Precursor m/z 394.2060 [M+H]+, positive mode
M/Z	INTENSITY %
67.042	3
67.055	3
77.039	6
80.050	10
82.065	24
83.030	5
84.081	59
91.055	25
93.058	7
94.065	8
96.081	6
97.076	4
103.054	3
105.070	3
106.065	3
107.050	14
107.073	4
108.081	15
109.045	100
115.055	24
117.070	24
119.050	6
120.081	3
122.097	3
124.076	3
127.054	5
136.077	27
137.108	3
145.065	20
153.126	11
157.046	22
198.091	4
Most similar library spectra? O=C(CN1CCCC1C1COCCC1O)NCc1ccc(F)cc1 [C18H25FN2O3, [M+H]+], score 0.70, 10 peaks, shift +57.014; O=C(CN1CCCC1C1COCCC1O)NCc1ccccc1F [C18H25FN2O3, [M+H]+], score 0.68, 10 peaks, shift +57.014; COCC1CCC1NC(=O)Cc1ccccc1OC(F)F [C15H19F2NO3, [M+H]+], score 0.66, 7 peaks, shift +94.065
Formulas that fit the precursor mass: C13H31Cl2F2N7 (+0.3 ppm), C19H25F2N5O2 (+2.8 ppm), C20H37Cl2NS (-9.3 ppm); 64 CHNOPSFCl formulas within 10 ppm
Neutral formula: C19H25F2N5O2
Elemental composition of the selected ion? C19H26F2N5O2+
2D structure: CCC(NC(=O)c1nnn(C2CCNCC2)c1C)c1ccccc1OC(F)F
Which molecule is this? N-{1-[2-(difluoromethoxy)phenyl]propyl}-5-methyl-1-(piperidin-4-yl)-1H-1,2,3-triazole-4-carboxamide
Which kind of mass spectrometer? Bruker timsTOF Pro 2
CE: 60 eV
Collision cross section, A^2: 204.5
